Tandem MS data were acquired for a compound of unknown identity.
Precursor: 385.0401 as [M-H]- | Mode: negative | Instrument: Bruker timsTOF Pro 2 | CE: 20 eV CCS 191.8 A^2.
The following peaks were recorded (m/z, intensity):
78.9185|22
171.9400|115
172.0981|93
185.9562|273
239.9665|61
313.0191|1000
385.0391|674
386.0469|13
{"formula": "C15H19BrN2O5", "rdbe": "7", "groups": "carboxylic acid, amide, pyridine, aryl bromide", "smiles": "c1c(Br)ccc(=O)n1CC(=O)N(CCC(=O)O)CC1CCCO1"}
